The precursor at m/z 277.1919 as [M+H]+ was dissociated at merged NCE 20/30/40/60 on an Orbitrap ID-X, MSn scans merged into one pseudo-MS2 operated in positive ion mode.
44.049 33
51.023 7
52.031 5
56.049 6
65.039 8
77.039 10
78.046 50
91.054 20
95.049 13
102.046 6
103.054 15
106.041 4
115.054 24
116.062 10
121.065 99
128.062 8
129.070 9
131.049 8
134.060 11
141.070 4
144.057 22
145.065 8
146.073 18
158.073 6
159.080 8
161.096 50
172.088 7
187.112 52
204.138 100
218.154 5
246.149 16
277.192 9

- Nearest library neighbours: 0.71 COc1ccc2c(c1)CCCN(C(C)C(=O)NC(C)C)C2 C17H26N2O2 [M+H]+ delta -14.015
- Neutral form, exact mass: 276.1838
- Which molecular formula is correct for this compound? C16H24N2O2
- Annotation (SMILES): COc1ccc(C2C(CNC(C)=O)CCCN2C)cc1
